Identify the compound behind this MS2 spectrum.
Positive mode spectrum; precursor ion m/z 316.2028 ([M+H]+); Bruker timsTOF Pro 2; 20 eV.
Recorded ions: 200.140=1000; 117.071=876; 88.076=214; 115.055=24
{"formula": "C18H25N3O2", "rdbe": "8", "groups": "alcohol, tertiary amine, benzene ring", "smiles": "CCCc1nc(CN(CCCO)C2CCc3ccccc32)no1", "name": "3-[(2,3-dihydro-1H-inden-1-yl)[(5-propyl-1,2,4-oxadiazol-3-yl)methyl]amino]propan-1-ol"}
